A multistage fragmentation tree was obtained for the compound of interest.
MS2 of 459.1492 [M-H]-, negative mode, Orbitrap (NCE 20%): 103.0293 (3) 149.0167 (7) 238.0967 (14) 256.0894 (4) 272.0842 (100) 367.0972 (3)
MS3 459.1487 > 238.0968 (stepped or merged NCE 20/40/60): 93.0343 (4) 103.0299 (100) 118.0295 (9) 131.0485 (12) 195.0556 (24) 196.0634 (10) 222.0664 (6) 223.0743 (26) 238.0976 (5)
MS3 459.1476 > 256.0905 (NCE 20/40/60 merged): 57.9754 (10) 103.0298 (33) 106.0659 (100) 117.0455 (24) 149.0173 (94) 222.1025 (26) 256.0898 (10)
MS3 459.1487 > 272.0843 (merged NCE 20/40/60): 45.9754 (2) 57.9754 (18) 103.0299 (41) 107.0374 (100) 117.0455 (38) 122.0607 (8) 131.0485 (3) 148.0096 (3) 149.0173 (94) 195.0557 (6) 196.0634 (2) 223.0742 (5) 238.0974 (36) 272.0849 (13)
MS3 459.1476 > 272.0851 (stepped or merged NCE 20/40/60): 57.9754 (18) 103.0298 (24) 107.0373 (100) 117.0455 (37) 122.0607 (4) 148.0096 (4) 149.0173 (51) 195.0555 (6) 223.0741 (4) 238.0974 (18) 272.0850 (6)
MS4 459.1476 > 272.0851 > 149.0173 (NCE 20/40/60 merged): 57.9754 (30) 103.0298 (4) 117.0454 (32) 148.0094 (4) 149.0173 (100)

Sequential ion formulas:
C25H23N4O3S- -(C11H11NO2S)-> C14H12N3O-
C25H23N4O3S- -(C11H9NO3)-> C14H14N3S-
C25H23N4O3S- -(C11H9NO2)-> C14H14N3OS- -(C7H9NO)-> C7H5N2S-
{"formula": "C25H24N4O3S", "smiles": "COc1ccc(N2C(=O)C(CC(=O)Nc3cccc(C)c3)N(Cc3ccncc3)C2=S)cc1"}
